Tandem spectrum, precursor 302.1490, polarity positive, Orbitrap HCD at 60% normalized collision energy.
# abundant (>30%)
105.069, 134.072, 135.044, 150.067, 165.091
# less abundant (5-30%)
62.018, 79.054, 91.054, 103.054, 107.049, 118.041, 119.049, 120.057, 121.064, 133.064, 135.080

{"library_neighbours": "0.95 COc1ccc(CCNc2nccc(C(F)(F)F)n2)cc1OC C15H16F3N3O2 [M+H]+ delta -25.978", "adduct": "[M+H]+", "formula": "C16H19N3O3", "smiles": "N(CCc1ccc(OC)c(OC)c1)C(=O)c1cncc(C)n1"}
